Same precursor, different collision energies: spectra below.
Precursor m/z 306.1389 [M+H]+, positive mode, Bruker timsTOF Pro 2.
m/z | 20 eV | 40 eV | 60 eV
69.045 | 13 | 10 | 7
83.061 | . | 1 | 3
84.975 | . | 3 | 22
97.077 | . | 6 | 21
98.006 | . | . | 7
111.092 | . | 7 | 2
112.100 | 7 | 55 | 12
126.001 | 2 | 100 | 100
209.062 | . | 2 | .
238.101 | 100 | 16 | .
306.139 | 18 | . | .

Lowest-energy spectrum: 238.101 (C11H16N3OS+) on top. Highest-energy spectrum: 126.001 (C5H4NOS+) on top.
Question: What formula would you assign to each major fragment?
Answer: 238.101 C11H16N3OS+; 126.001 C5H4NOS+; 112.100 C6H12N2+; 97.077 C5H9N2+; 69.045 C3H5N2+
Question: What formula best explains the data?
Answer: C14H19N5OS
Question: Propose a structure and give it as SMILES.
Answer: CCN1CCN(C(=O)c2csnc2C)CC1c1ncc[nH]1
